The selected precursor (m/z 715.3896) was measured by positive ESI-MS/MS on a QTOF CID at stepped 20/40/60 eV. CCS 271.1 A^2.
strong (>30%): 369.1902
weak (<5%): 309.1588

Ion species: [2M+Na]+
Neutral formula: C18H26N4O3
